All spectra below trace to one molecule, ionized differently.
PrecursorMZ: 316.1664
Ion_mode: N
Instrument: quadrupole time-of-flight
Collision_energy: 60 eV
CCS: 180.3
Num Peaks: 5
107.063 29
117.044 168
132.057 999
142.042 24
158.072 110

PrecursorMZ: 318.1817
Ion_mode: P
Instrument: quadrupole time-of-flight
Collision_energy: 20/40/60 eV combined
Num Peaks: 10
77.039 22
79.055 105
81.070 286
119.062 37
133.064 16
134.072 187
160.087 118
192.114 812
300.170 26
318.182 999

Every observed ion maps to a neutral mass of 317.1737 from 316.1664 as [M-H]-, 317.1744 from 318.1817 as [M+H]+.
- Elemental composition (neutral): C17H23N3O3
- Major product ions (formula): from the [M-H]- precursor, 158.072 C9H8N3-, 132.057 C7H6N3-, 117.044 C7H5N2-
- What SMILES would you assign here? COCCn1c(NC(=O)C2CCC(O)CC2)nc2ccccc21
